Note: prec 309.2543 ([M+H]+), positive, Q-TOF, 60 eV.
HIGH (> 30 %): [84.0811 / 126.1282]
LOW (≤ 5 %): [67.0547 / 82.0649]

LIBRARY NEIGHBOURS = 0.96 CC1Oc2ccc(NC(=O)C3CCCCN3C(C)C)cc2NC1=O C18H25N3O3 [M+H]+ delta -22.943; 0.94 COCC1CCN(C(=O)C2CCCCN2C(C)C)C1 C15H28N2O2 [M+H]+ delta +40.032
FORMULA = C18H32N2O2
FRAGMENTS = 126.1282 C8H16N+, 84.0811 C5H10N+
DIAGNOSTIC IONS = 84.0811 = tetrahydropyridinium (piperidine type)
GROUPS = amide, tertiary amine, piperidine
SMILES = CC(C)N1CCCCC1C(=O)N1CCC2(CCOCC2)CC1
